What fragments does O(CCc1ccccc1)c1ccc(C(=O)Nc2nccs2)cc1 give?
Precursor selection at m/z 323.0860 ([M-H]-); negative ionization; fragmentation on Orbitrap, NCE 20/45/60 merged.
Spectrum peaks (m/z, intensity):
# +++ (>30%)
97.9938 [C3H2N2S-] 323.0860 [C18H15N2O2S-]
# ++ (5-30%)
160.0269 218.0151 [C10H6N2O2S-] 265.0974
